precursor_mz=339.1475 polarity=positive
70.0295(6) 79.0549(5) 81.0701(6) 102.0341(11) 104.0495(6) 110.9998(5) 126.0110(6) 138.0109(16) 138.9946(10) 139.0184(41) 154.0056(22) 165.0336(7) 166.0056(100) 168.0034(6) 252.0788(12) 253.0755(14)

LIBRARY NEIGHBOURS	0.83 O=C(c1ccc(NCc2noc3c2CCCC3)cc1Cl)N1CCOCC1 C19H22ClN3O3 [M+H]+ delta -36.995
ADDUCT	[M+H]+
CANDIDATE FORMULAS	C17H23ClN2O3 (+1.5 ppm), C10H20ClFN8O2 (+6.0 ppm), C12H23FN4O4S (-6.4 ppm), C17H23ClF4 (-6.6 ppm); 54 CHNOPSFCl formulas within 10 ppm
FORMULA	C17H23ClN2O3
FRAGMENTS	253.0755 C12H14ClN2O2+, 252.0788 C13H15ClNO2+, 166.0056 C8H5ClNO+, 154.0056 C7H5ClNO+, 138.9946 C7H4ClO+, 138.0109 C7H5ClN+, 102.0341 C7H4N+, 81.0701 C6H9+
SMILES	O=C(c1ccc(NCCC2CCCO2)cc1Cl)N1CCOCC1
INSTRUMENT	Bruker timsTOF Pro 2
COLLISION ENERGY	60 eV
CCS	184.8
